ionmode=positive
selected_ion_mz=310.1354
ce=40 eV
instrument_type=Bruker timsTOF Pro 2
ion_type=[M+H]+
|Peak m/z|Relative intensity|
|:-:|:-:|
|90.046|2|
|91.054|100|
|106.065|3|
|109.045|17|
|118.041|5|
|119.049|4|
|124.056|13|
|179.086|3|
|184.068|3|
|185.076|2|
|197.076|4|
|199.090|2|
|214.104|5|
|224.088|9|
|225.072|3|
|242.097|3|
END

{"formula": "C18H16FN3O", "smiles": "O=C(NCc1ccc(F)cc1)c1ccc(Cn2ccnc2)cc1"}
